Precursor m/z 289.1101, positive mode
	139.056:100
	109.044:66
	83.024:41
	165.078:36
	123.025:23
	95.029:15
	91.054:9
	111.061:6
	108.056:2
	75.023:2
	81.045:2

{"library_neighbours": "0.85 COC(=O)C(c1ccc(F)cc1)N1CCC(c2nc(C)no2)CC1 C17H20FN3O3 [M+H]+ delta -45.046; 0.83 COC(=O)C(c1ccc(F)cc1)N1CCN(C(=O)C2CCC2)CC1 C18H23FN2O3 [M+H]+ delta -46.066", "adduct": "[M+H]+", "formula": "C14H13FN4O2", "fragments": "139.056 C8H8FO+, 123.025 C7H4FO+, 111.061 C7H8F+, 109.044 C7H6F+, 95.029 C6H4F+, 91.054 C7H7+, 83.024 C3H3N2O+", "diagnostic_ions": "109.044 = fluorobenzyl, 91.054 = benzyl/tropylium", "groups": "methoxy; benzene ring; pyrazole; aryl fluoride", "smiles": "o1nc(C(OC)c2ccc(F)cc2)nc1-c1ccnn1C", "name": "3-[(4-fluorophenyl)(methoxy)methyl]-5-(1-methyl-1H-pyrazol-5-yl)-1,2,4-oxadiazole", "instrument": "Bruker timsTOF Pro 2", "collision_energy": "20/40/60 eV combined", "ccs": "172.2"}
